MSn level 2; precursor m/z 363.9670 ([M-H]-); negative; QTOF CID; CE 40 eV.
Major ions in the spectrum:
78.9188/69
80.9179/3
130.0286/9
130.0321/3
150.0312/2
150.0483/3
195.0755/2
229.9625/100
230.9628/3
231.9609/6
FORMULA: C12H13BrFNO4S
SMILES: CC(C(=O)N1CCOc2cc(F)c(Br)cc21)S(C)(=O)=O
